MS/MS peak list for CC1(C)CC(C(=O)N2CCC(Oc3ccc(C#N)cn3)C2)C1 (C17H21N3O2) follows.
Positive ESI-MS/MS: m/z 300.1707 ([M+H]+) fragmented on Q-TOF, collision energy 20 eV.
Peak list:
Peak m/z	I(rel) %	label
70.066	40	C4H8N+
83.086	33	C6H11+
111.081	15	C7H11O+
121.040	4	C6H5N2O+
153.067	6
161.071	4	C9H9N2O+
173.071	3	C10H9N2O+
180.139	59	C11H18NO+
190.098	100	C10H12N3O+
300.171	67	C17H22N3O2+
Collision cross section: 181.3
